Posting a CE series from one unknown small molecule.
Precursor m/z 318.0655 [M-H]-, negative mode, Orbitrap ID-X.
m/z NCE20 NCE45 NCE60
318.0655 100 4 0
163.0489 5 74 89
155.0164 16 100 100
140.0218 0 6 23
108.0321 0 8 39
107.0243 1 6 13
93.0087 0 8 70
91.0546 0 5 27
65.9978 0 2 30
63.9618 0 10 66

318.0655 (C13H12N5O3S-) dominates at low energy and 155.0164 (C7H7O2S-) at high energy.
fragments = 155.0164 C7H7O2S-; 63.9618 O2S-
formula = C13H13N5O3S
smiles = Cc1ccc(S(=O)(=O)Nc2nc3nc(C)cc(=O)n3[nH]2)cc1
